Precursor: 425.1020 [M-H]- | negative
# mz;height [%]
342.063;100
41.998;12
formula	C21H19ClN4O4
fragments	41.998 CNO-
name	Lenvatinib
smiles	COc1cc2nccc(Oc3ccc(NC(=O)NC4CC4)c(Cl)c3)c2cc1C(N)=O
instrument	Orbitrap ID-X
collision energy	NCE 15%
